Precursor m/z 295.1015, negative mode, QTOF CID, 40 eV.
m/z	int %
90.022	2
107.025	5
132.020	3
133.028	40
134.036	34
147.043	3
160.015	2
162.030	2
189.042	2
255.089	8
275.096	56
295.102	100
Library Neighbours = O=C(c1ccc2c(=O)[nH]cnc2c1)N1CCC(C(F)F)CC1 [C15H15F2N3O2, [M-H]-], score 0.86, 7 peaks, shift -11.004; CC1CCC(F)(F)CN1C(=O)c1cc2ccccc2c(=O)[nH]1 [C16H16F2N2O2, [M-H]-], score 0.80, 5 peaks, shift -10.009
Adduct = [M-H]-
Candidate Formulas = C13H14F2N4O2 (+1.0 ppm), C13H22F2OS2 (+2.6 ppm), C8H15ClF2N8 (+3.9 ppm), C12H19ClF2N2O2 (-5.2 ppm), C8H17FN6O3S (+7.1 ppm); 33 CHNOPSFCl formulas within 10 ppm
Formula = C13H14F2N4O2
Fragments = 275.096 C13H12FN4O2-; 255.089 C13H11N4O2-; 134.036 C6H4N3O-
Smiles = O=C(c1ccc2[nH]c(=O)[nH]c2n1)N1CCC(C(F)F)CC1
